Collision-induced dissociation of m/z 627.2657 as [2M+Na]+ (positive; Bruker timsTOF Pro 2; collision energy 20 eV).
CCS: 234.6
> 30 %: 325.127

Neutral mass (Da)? 302.1379. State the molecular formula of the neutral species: C15H18N4O3. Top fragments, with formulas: 325.127 C15H18N4NaO3+.
